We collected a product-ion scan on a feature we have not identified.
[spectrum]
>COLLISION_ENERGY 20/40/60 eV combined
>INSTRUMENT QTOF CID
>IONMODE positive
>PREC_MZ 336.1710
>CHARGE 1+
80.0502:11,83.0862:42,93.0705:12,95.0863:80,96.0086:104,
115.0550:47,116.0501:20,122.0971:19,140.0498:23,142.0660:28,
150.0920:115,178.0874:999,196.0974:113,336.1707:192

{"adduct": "[M+H]+", "neutral_mass": "335.1634", "precursor_ion": "C20H22N3O2+", "fragments": "178.0874 C10H12NO2+, 150.0920 C9H12NO+, 115.0550 C9H7+, 96.0086 C4H2NO2+, 83.0862 C6H11+", "formula": "C20H21N3O2", "rdbe": "12", "groups": "amide; nitrile; benzene ring", "smiles": "C1CCCC(c2nc(C(=O)NC3(c4cccc(C#N)c4)CC3)co2)C1"}
